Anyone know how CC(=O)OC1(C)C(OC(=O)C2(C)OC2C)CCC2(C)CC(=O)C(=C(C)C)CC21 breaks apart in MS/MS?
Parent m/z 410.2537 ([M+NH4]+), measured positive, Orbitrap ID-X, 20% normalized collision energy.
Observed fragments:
**30-100%** 95.085, 123.080, 217.159
**5-30%** 189.164, 333.206
**0-5%** 137.096
